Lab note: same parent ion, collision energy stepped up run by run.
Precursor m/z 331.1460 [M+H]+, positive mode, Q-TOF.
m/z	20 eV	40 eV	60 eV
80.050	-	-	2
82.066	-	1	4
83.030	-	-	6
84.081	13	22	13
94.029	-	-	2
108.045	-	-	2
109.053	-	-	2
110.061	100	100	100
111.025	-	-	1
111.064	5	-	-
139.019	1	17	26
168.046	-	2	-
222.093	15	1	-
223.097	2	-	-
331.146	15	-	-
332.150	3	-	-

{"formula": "C18H19FN2O3", "smiles": "Cc1cnccc1OC1CCN(C(=O)c2c(O)cccc2F)CC1", "name": "3-fluoro-2-{4-[(3-methylpyridin-4-yl)oxy]piperidine-1-carbonyl}phenol"}
